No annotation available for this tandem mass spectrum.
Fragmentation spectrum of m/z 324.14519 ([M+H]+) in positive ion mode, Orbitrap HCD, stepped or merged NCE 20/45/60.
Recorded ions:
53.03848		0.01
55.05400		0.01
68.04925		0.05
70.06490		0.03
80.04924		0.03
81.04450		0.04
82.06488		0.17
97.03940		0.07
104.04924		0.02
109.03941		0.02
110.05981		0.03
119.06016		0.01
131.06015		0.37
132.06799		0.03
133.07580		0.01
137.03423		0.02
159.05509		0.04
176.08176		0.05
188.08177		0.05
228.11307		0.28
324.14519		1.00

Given [M+H]+, one obtains M = 324.14519 - 1.0073 = 323.1379 Da.
Within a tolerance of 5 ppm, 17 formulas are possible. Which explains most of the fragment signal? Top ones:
C17H17N5O2 -1.0 ppm, 100%
C12H18ClN9 +1.7 ppm, 86%
C9H19ClFN9O -1.9 ppm, 60%
C12H17F4N5O +3.1 ppm, 60%
C14H18FN5O3 -4.5 ppm, 100%
Parsimony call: C17H17N5O2 (-1.0 ppm, RDBE 12) beats C14H18FN5O3, which covers the fragments equally but needs more heteroatom kinds.
Key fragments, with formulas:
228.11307 C13H14N3O+, loss of C4H4N2O
188.08177 C10H10N3O+, loss of C7H8N2O
176.08176 C9H10N3O+, loss of C8H8N2O
131.06015 C8H7N2+, loss of C9H11N3O2
97.03940 C4H5N2O+, loss of C13H13N3O
82.06488 C5H8N+, loss of C12H10N4O2
68.04925 C4H6N+, loss of C13H12N4O2
Cleaved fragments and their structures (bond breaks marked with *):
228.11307 *C1CCN(C(=O)Cn2cnc3ccccc32)C1
176.08176 *N(*)C(=O)Cn1cnc2ccccc21
131.06015 *Cn1cnc2ccccc21
97.03940 *Oc1cnccn1
Correct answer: O=C(Cn1cnc2ccccc21)N1CCC(Oc2cnccn2)C1 with formula C17H17N5O2
